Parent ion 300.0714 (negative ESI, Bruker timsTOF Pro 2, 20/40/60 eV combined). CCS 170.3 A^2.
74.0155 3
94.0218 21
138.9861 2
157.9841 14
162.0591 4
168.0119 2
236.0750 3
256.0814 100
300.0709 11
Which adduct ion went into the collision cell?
[M-H]-
Predicted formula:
C13H16FNO4S
Assign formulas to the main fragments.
256.0814 C12H15FNO2S-; 162.0591 C6H12NO2S-; 157.9841 C6H3FO2S-; 94.0218 C6H3F-; 74.0155 C6H2-
What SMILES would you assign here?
CC(C1CC1)N(C)S(=O)(=O)c1ccc(C(=O)O)cc1F
Proper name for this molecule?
4-[(1-cyclopropylethyl)(methyl)sulfamoyl]-3-fluorobenzoic acid
